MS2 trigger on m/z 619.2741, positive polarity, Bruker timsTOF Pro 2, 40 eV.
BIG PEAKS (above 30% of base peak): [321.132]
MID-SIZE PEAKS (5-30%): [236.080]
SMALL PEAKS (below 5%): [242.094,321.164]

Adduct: [2M+Na]+
Formula: C16H18N4O2
Name: N-cyclopropyl-3-phenyl-2-[(1H-pyrazol-3-yl)formamido]propanamide
Smiles: O=C(NC(Cc1ccccc1)C(=O)NC1CC1)c1cc[nH]n1
